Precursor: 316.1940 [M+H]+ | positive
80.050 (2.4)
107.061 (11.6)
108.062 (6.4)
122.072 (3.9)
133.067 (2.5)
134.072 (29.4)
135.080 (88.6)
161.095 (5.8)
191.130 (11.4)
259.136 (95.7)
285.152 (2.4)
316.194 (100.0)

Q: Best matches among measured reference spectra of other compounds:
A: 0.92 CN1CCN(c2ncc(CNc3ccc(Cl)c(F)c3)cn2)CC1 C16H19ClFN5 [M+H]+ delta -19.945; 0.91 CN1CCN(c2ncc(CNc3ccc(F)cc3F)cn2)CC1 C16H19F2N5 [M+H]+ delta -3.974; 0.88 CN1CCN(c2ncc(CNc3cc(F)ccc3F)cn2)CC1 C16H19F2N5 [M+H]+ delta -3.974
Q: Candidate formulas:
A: C17H22FN5 (+2.5 ppm), C16H26FNO4 (+6.8 ppm), C14H28F3NOS (+7.5 ppm), C14H26FN5S (-8.2 ppm); 15 CHNOPSFCl formulas within 10 ppm
Q: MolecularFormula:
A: C17H22FN5
Q: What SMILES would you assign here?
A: Cc1ccc(F)c(NCc2cnc(N3CCN(C)CC3)nc2)c1
Q: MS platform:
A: Bruker timsTOF Pro 2
Q: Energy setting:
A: stepped 20/40/60 eV
Q: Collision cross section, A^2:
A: 186.0
